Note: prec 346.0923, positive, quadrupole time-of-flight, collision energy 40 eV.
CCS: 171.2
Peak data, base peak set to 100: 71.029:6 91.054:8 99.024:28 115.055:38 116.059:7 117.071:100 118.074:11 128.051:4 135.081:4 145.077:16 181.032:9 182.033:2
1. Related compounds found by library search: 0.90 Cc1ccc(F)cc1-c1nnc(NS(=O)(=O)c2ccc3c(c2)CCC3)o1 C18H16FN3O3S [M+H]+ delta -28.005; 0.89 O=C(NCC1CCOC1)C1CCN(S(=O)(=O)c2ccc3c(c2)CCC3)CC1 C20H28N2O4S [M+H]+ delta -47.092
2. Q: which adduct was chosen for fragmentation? [M+H]+
3. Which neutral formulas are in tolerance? C15H17F2NO4S (+1.1 ppm), C10H15N7O5S (-1.5 ppm), C11H17ClN7O2P (-5.7 ppm), C13H16F5NO2S (+8.2 ppm), C9H18Cl2FN7O2 (-9.5 ppm); 83 CHNOPSFCl formulas within 10 ppm
4. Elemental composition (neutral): C15H17F2NO4S
5. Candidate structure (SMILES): O=C(O)C1CN(S(=O)(=O)c2ccc3c(c2)CCC3)CCC1(F)F
